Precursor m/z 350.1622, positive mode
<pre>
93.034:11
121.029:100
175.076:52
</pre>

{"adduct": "[M+H]+", "formula": "C19H19N5O2", "smiles": "Cc1ccc(-n2nccc2NC(=O)c2ccc(OCC3CC3)cc2)nn1", "instrument": "Bruker timsTOF Pro 2", "collision_energy": "20/40/60 eV combined", "ccs": "190.6"}
